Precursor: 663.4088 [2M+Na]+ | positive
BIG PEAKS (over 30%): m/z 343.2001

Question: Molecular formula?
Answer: C18H28N2O3
Question: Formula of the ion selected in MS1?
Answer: C36H56N4NaO6+
Question: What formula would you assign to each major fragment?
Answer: 343.2001 C18H28N2NaO3+
Question: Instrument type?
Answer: Bruker timsTOF Pro 2
Question: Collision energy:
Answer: 20/40/60 eV combined
Question: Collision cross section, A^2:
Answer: 252.8
